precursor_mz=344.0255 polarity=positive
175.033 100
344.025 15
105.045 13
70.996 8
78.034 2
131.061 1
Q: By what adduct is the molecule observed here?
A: [M+H]+
Q: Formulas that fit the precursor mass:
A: C12H8F3N5S2 (+2.6 ppm), C12H8F2N3O5P (+3.7 ppm), C11H10FN5O3S2 (-7.8 ppm); 116 CHNOPSFCl formulas within 10 ppm
Q: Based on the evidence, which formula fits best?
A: C12H8F3N5S2
Q: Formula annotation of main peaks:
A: 175.033 C9H7N2S+
Q: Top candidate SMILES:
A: FC(F)(F)c1nnc(NCc2csc(-c3ccccn3)n2)s1
Q: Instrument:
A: Bruker timsTOF Pro 2
Q: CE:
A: 20/40/60 eV combined
Q: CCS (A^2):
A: 168.9
